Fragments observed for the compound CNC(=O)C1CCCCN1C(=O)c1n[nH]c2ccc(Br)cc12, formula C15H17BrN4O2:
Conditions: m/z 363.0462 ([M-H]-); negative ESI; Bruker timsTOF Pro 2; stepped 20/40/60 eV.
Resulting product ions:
78.9190 <33>;
128.0720 <13>;
194.9565 <71>;
219.9515 <6>;
233.9675 <2>;
251.9779 <12>;
304.0085 <5>;
332.0041 <4>;
363.0459 <100>
